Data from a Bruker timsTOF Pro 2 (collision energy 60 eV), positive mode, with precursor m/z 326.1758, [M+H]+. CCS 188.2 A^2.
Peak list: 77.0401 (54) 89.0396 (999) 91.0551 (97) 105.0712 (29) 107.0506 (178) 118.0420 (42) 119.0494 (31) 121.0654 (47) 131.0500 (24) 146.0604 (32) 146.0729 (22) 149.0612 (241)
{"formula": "C20H23NO3", "smiles": "C(OC)c1ccc(C(=O)N2CCC(c3ccc(O)cc3)CC2)cc1"}
